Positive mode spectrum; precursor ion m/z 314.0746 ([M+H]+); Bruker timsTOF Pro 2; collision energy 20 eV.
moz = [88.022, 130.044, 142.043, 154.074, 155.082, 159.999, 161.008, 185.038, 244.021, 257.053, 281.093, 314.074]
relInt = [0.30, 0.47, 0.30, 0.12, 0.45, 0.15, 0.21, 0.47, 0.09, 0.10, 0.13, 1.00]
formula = C11H15N5O2S2
smiles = CCNc1nnc(SCc2cc(=O)n(C)c(=O)n2C)s1
